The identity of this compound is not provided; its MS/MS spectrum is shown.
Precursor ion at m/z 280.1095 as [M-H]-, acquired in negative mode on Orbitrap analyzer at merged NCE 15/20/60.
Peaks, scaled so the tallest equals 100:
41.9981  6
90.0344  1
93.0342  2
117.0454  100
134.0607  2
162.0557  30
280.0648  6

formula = C16H15N3O2
smiles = N#Cc1ccc(NC(=O)NCC(O)c2ccccc2)cc1
